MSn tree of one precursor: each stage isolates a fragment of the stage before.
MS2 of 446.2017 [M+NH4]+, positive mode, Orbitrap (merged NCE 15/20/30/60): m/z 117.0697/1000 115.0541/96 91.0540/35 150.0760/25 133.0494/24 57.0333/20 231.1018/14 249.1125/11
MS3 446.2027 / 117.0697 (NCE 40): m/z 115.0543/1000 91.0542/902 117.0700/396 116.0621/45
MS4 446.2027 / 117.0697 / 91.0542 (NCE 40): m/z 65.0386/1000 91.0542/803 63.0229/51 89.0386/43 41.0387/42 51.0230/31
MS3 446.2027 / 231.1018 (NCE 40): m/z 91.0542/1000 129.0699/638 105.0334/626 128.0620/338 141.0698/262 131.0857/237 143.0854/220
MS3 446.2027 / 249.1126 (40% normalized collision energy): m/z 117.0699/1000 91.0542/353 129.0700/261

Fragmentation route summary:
C20H32NO10+, minus C11H23NO10 gives C9H9+, minus C2H2 gives C7H7+
C20H32NO10+, minus C6H17NO7 gives C14H15O3+
C20H32NO10+, minus C6H15NO6 gives C14H17O4+
Question: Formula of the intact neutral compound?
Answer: C20H28O10
Question: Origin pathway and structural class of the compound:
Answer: Shikimates and Phenylpropanoids; Phenylpropanoids (C6-C3); Cinnamic acids and derivatives
Question: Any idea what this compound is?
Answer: Rosarin
Question: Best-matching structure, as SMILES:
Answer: OCC1OC(OCC2OC(OCC=Cc3ccccc3)C(O)C(O)C2O)C(O)C1O
